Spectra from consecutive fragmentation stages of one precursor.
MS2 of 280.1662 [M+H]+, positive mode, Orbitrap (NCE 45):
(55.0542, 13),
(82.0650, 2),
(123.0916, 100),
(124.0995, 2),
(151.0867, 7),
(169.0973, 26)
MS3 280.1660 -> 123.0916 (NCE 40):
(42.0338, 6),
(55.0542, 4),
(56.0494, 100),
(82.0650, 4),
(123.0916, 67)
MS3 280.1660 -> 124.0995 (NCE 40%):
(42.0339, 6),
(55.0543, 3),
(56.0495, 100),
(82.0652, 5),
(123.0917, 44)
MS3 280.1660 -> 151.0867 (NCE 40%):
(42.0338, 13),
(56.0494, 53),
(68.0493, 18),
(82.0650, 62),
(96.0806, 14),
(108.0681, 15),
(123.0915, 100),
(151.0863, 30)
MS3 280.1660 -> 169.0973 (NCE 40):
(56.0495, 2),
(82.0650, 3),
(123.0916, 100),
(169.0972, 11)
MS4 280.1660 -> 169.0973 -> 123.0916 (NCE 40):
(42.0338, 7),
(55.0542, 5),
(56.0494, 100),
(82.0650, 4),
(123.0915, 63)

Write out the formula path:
C14H22N3O3+ -(C7H11NO3)-> C7H11N2+
C14H22N3O3+ -(C7H10NO3)-> C7H12N2+
C14H22N3O3+ -(C6H11NO2)-> C8H11N2O+
formula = C14H21N3O3
name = 2-[N-(cyclopropylmethyl)-2-(1,3,5-trimethyl-1H-pyrazol-4-yl)acetamido]acetic acid
smiles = Cc1nn(C)c(C)c1CC(=O)N(CC(=O)O)CC1CC1
